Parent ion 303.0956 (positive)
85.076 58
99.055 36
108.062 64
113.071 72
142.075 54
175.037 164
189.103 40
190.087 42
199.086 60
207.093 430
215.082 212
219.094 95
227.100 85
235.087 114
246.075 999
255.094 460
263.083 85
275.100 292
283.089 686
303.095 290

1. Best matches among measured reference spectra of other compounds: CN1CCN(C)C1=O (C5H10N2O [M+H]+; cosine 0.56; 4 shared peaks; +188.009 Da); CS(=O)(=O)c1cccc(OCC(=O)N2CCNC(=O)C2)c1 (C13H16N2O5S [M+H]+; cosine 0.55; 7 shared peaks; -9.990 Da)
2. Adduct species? [M+H]+
3. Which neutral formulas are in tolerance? C13H13F3N2O3 (+1.6 ppm), C10H23ClN2O2S2 (-2.1 ppm), C18H19ClS (-4.2 ppm); 52 CHNOPSFCl formulas within 10 ppm
4. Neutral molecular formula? C13H13F3N2O3
5. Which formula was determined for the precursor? C13H14F3N2O3+
6. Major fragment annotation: 283.089 C13H13F2N2O3+; 275.100 C12H14F3N2O2+; 255.094 C12H13F2N2O2+; 246.075 C11H11F3NO2+; 215.082 C12H11N2O2+
7. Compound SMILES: C1CNC(=O)CN1C(=O)COc1cccc(C(F)(F)F)c1
8. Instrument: Bruker timsTOF Pro 2
9. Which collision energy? 20 eV
10. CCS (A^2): 170.3
